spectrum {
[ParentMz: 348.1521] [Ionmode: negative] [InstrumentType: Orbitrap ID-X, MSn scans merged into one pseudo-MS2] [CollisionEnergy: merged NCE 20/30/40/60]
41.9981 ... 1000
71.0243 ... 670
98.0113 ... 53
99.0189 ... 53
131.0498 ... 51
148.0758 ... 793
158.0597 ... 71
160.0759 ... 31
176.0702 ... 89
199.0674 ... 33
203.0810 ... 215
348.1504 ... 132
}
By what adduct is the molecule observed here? [M-H]-. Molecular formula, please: C18H21F2N3O2. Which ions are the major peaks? 148.0758 C9H10NO-; 71.0243 C2H3N2O-; 41.9981 CNO-. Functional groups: amide; benzene ring. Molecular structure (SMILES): c1(C2CCC(F)(F)CC2)noc(CNC(=O)CCc2ccccc2)n1.
